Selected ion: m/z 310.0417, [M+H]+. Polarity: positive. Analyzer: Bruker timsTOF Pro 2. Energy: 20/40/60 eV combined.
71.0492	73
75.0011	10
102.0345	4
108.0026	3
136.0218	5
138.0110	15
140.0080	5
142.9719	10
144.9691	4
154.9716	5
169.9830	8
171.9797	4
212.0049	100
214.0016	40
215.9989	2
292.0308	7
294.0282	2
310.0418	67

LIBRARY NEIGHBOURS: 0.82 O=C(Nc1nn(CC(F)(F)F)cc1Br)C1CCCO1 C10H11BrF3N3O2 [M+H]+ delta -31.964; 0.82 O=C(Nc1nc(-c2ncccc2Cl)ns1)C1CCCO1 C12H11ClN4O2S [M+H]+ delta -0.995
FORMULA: C13H12ClN3O2S
PRECURSOR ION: C13H13ClN3O2S+
RDBE: 9
SMILES: O=C(Nc1nsc(-c2ccccc2Cl)n1)C1CCCO1
NAME: N-[5-(2-chlorophenyl)-1,2,4-thiadiazol-3-yl]oxolane-2-carboxamide
